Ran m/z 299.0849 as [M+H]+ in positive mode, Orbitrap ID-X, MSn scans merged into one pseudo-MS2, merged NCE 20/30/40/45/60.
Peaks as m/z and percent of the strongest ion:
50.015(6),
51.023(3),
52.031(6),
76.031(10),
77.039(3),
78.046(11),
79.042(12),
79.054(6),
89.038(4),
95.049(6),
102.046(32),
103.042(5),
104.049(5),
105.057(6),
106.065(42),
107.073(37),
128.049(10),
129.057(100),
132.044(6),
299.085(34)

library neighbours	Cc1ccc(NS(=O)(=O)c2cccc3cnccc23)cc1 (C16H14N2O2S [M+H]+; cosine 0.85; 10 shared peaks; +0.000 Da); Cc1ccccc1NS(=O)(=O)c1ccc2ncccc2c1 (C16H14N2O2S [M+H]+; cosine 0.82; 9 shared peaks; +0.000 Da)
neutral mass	298.0776
candidate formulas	C16H14N2O2S (+0.1 ppm), C13H18ClF3S (+2.1 ppm), C8H18N4O4S2 (+2.3 ppm), C11H15ClN6S (+3.0 ppm); 25 CHNOPSFCl formulas within 5 ppm
formula	C16H14N2O2S
groups	aniline nitrogen; sulfonamide; benzene ring; pyridine
smiles	Cc1ccccc1NS(=O)(=O)c1cccc2ncccc12
